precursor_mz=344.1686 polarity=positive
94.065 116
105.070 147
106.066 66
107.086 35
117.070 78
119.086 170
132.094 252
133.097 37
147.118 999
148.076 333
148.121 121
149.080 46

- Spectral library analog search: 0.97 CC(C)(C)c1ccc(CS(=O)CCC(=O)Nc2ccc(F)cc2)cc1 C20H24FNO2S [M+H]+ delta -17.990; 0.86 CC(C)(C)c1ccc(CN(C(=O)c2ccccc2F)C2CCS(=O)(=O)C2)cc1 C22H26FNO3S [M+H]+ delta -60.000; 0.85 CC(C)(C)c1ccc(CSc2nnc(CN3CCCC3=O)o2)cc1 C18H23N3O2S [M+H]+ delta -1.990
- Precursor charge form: [M+H]+
- What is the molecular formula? C20H25NO2S
- Precursor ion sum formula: C20H26NO2S+
- Give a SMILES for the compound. CC(C)(C)c1ccc(CS(=O)CCC(=O)Nc2ccccc2)cc1
- So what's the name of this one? 3-[(4-tert-butylphenyl)methanesulfinyl]-N-phenylpropanamide
- Instrument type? Bruker timsTOF Pro 2
- CE: 40 eV
- Collision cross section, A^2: 188.1
